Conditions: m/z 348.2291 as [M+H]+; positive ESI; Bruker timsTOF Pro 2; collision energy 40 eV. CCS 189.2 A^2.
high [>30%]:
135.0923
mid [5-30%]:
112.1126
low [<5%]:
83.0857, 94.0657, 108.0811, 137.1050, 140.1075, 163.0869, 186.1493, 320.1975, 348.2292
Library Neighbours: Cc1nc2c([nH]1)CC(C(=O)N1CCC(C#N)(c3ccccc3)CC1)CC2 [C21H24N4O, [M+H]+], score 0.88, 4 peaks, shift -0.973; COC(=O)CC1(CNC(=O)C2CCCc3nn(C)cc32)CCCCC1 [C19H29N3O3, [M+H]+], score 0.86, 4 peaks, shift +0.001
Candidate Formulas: C19H29N3O3 (+2.7 ppm), C19H29F4N (-5.2 ppm), C13H30N7O2P (+5.7 ppm), C12H26FN9O2 (+7.1 ppm); 20 CHNOPSFCl formulas within 10 ppm
Formula: C19H29N3O3
Fragments: 186.1493 C10H20NO2+, 135.0923 C8H11N2+, 112.1126 C7H14N+
Smiles: CC(C)C1(C(=O)OCC)CCN(C(=O)C2CCCc3nn(C)cc32)C1
